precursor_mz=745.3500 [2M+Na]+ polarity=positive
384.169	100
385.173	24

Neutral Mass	361.1790
Formula	C22H23N3O2
Fragments	384.169 C22H23N3NaO2+
Instrument	Bruker timsTOF Pro 2
Collision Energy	20/40/60 eV combined
Ccs	270.2
